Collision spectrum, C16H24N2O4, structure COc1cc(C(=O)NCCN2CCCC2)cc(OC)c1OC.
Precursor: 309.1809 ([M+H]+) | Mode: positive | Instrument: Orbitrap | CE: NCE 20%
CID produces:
# +++ (>30%)
238.1075 [C12H16NO4+] 309.1808 [C16H25N2O4+]
# ++ (5-30%)
213.1386 222.1125 [C12H16NO3+]
# + (<5%)
195.0655 [C10H11O4+]
